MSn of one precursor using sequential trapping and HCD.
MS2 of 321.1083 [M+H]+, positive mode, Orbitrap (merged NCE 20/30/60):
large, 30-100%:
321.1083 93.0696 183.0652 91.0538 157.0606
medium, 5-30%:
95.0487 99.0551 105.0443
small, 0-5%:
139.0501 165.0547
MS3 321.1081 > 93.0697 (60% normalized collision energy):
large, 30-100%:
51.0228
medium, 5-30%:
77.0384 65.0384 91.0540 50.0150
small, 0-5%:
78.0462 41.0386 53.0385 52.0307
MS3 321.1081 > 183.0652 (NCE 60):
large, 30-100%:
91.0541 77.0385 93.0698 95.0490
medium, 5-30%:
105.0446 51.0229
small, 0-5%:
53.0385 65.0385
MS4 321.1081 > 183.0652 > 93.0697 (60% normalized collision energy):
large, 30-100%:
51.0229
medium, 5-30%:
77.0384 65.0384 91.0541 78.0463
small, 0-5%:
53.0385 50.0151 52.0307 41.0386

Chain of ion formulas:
C15H17N2O6+ -(C8H8N2O6)-> C7H9+
C15H17N2O6+ -(C6H6N2O2)-> C9H11O4+ -(C2H2O4)-> C7H9+
Best-fit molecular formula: C15H16N2O6. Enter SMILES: Cc1cc(NC(=O)COC(=O)C2C3CC4OC(=O)C2C4C3)no1.
